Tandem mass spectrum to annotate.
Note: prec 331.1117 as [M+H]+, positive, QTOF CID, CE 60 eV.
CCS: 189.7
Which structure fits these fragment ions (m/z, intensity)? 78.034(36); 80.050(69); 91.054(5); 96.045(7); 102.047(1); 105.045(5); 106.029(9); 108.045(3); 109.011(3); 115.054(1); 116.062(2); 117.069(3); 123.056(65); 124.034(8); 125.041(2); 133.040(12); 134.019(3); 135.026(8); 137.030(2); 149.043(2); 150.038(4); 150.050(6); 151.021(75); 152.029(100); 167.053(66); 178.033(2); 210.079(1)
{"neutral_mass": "330.1038", "fragments": "167.053 C9H11OS+, 133.040 C7H5N2O+, 123.056 C6H7N2O+, 80.050 C5H6N+, 78.034 C5H4N+", "diagnostic_ions": "91.054 = benzyl/tropylium", "formula": "C17H18N2O3S", "rdbe": "10", "smiles": "COC(=O)CC(NC(=O)c1cccnc1)c1ccc(SC)cc1", "name": "methyl 3-[4-(methylsulfanyl)phenyl]-3-[(pyridin-3-yl)formamido]propanoate"}
